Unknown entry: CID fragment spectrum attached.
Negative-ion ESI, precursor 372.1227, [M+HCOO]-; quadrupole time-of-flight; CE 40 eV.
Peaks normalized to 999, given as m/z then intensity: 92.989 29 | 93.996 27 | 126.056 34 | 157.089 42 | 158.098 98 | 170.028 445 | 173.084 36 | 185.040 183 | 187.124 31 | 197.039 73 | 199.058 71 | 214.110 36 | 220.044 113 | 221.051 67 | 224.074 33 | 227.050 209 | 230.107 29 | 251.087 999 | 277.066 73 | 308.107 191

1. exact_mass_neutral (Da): 327.1253
2. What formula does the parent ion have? C15H22N3O6S-
3. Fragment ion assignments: 308.107 C14H18N3O3S-, 277.066 C13H13N2O3S-, 251.087 C12H15N2O2S-, 227.050 C9H11N2O3S-, 220.044 C11H10NO2S-, 197.039 C8H9N2O2S-, 170.028 C7H8NO2S-, 158.098 C11H12N-
4. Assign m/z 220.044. C11H10NO2S-
5. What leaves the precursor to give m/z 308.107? CH4O3
6. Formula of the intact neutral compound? C14H21N3O4S
7. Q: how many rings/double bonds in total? 6
8. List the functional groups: amide, alcohol, aniline nitrogen, sulfonamide, benzene ring, pyrrolidine
9. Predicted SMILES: CNC(=O)CC1CN(c2ccc(S(=O)(=O)NC)cc2)CC1O
